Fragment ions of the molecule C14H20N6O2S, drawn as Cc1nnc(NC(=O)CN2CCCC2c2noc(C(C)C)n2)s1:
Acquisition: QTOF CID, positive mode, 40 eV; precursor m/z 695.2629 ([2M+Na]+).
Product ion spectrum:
MEDIUM (5-30%): 110.061 225.081. TALL (above 30% of base peak): 247.062 359.126.
